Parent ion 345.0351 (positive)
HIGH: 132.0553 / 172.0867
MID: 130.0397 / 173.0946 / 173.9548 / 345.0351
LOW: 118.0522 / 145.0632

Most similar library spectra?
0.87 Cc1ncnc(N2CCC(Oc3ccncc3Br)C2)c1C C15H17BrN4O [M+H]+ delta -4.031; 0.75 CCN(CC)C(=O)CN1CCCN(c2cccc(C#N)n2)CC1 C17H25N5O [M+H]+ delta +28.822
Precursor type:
[M+H]+
MolecularFormula:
C15H13BrN4O
Major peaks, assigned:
173.9548 C5H5BrNO+, 173.0946 C10H11N3+, 172.0867 C10H10N3+, 145.0632 C8H7N3+, 132.0553 C7H6N3+, 130.0397 C7H4N3+
Structure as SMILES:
N#Cc1cc(N2CCC(Oc3ccncc3Br)C2)ccn1
What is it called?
4-{3-[(3-bromopyridin-4-yl)oxy]pyrrolidin-1-yl}pyridine-2-carbonitrile
MS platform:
Orbitrap ID-X
CE:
45% (normalized)
